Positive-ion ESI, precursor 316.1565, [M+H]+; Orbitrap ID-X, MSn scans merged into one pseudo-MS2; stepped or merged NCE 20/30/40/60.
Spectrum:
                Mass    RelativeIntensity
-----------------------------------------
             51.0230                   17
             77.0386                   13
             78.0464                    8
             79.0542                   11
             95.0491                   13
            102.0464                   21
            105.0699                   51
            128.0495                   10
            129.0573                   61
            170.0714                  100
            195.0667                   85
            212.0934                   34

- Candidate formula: C19H17N5
- Assigned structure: CC(N=C(NC#N)Nc1cccc2ncccc12)c1ccccc1
